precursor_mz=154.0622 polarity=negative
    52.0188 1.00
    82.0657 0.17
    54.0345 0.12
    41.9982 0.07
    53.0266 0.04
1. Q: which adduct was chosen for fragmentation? [M-H]-
2. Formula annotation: C6H9N3O2
3. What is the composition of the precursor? C6H8N3O2-
4. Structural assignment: CCn1nnc(C)c1C(=O)O
5. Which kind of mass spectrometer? Orbitrap ID-X
6. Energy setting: 60% (normalized)
